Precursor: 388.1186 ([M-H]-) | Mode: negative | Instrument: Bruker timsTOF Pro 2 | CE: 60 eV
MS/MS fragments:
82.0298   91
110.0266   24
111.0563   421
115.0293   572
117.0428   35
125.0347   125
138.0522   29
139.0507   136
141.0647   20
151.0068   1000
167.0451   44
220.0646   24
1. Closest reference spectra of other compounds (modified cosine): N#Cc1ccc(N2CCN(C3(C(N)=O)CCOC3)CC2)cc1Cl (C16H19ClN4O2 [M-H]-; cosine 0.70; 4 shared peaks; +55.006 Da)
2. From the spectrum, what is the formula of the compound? C18H20ClN5O3
3. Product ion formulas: 167.0451 C7H7N2O3-, 151.0068 C7H4ClN2-, 139.0507 C6H7N2O2-, 125.0347 C5H5N2O2-, 115.0293 C7H3N2-, 111.0563 C5H7N2O-, 82.0298 C4H4NO-
4. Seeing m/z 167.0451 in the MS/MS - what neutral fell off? C11H12ClN3
5. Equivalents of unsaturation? 11
6. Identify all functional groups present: imide, aniline nitrogen, nitrile, urea, benzene ring, piperazine, aryl chloride
7. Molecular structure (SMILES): CN1C(=O)CCC(NC(=O)N2CCN(c3ccc(C#N)cc3Cl)CC2)C1=O
